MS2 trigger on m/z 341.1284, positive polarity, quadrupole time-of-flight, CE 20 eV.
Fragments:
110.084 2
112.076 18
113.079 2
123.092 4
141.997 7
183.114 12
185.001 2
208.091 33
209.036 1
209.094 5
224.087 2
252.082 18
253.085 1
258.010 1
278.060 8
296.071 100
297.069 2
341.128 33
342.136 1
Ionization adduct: [M+H]+
Which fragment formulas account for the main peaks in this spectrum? 296.071 C12H14N3O4S+; 252.082 C11H14N3O2S+; 208.091 C10H14N3S+
Peak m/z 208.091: C10H14N3S+
Losses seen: C2H7N (dimethylamine or ethylamine) to 296.071
Which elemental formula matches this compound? C14H20N4O4S
Predicted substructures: carboxylic acid; amide; urea; piperidine; thiazole
Output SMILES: CN(C)C(=O)N1CCC(C(=O)NCc2nc(C(=O)O)cs2)CC1
